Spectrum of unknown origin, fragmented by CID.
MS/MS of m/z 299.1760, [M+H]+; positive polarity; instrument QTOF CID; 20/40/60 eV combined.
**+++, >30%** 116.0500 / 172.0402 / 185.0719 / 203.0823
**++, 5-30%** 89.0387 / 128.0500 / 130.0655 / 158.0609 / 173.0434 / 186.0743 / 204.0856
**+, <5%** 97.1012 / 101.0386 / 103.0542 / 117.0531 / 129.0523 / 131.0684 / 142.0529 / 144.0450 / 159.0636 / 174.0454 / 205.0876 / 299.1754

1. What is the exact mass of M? 298.1681
2. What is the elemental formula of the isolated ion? C18H23N2O2+
3. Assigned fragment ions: 203.0823 C11H11N2O2+; 185.0719 C11H9N2O+; 172.0402 C10H6NO2+; 128.0500 C9H6N+; 116.0500 C8H6N+
4. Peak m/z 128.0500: C9H6N+
5. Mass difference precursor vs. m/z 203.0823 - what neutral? C7H12
6. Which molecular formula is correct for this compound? C18H22N2O2
7. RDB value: 9
8. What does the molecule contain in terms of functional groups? amide; benzene ring; pyridine
9. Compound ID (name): N-cycloheptyl-N-methyl-2-oxo-1,2-dihydroquinoline-3-carboxamide
10. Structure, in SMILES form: CN(C(=O)c1cc2ccccc2[nH]c1=O)C1CCCCCC1
